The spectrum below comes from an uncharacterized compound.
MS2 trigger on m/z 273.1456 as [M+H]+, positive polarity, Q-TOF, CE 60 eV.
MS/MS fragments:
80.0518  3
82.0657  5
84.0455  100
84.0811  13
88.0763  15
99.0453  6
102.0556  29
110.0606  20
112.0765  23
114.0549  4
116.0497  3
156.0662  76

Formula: C12H20N2O5. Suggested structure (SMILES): CCN1CC(C(=O)N(CCOC)CC(=O)O)CC1=O. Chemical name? 2-[1-(1-ethyl-5-oxopyrrolidin-3-yl)-N-(2-methoxyethyl)formamido]acetic acid.
